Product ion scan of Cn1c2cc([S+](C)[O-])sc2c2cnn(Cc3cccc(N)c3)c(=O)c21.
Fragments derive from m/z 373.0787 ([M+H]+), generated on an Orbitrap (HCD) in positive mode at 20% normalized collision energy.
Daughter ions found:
Tall, above 30% of base peak: 106.0649	373.0790
Medium, 5-30%: 268.0212	280.0213	358.0555
